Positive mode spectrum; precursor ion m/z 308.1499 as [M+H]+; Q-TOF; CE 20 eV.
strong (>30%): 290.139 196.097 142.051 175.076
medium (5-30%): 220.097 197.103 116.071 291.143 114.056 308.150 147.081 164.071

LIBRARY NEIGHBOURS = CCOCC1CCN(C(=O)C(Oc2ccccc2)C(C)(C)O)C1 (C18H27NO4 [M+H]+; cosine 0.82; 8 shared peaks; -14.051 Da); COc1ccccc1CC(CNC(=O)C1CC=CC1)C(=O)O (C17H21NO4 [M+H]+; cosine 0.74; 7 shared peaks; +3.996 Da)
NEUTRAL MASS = 307.1420
CANDIDATE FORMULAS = C16H21NO5 (+2.1 ppm), C17H17N5O (-2.2 ppm), C10H22N5O4P (+5.5 ppm), C13H25NO5S (-8.9 ppm), C11H19F2N5O3 (-9.7 ppm); 23 CHNOPSFCl formulas within 10 ppm
FORMULA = C16H21NO5
SMILES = CC1(C(=O)O)CN(C(=O)C(Oc2ccccc2)C(C)(C)O)C1
NAME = 1-(3-hydroxy-3-methyl-2-phenoxybutanoyl)-3-methylazetidine-3-carboxylic acid
